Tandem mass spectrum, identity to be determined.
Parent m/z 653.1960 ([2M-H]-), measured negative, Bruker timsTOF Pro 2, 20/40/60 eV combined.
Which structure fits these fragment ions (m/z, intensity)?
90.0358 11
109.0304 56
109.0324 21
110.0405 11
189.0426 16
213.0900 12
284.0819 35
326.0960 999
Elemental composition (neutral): C17H14FN3O3. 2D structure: Cc1c(NC(=O)c2cc(O)cc(O)c2)cnn1-c1ccccc1F. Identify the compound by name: N-[1-(2-fluorophenyl)-5-methyl-1H-pyrazol-4-yl]-3,5-dihydroxybenzamide.
